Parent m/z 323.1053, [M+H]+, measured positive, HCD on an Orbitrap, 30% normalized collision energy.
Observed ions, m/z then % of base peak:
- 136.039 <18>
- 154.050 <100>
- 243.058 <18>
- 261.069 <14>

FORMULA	C15H18N2O4S
SMILES	Cn1cccc(C(=O)NCC(OCCO)c2cccs2)c1=O
